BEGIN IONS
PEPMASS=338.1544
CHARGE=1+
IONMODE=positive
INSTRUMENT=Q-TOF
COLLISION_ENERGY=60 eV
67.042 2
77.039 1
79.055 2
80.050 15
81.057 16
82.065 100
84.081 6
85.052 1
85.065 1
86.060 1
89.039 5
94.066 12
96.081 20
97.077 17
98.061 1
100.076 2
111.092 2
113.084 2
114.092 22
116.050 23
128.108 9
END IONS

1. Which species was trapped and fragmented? [M+H]+
2. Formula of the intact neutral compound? C16H23N3O3S
3. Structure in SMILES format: COC1CC(CN(C)S(=O)(=O)c2cc(C#N)ccc2C)N(C)C1
